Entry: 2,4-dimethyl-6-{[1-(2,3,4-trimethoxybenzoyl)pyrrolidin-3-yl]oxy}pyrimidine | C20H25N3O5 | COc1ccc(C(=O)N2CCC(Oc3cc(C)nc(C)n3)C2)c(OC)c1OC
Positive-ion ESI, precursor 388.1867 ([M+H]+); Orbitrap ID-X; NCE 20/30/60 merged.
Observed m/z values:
above 30% of base peak at m/z 195.065 [C10H11O4+].
5-30% at m/z 84.044 [C4H6NO+], 125.071 [C6H9N2O+], 151.039 [C8H7O3+], 152.047 [C8H8O3+], 180.042 [C9H8O4+], 264.123 [C14H18NO4+], 388.187 [C20H26N3O5+].
below 5% at m/z 106.041 [C7H6O+], 123.044 [C7H7O2+], 134.036 [C8H6O2+], 162.031 [C9H6O3+].
